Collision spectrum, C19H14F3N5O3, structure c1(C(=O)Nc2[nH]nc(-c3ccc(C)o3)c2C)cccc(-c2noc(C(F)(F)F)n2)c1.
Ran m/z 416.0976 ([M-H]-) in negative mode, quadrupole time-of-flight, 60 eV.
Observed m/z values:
	136.997;999
	160.052;495
	202.062;240
	158.036;210
	68.997;102
	87.000;84
	174.066;79
	132.057;36
	142.043;21
Ion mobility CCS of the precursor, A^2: 202.8
